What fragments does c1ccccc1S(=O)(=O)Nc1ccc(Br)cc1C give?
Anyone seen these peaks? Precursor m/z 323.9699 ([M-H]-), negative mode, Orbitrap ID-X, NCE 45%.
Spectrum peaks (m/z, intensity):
m/z 141.001  100 [C6H5O2S-], 63.962  15 [O2S-], 78.918  9 [Br-], 93.034  8, 323.969  4 [C13H11BrNO2S-].
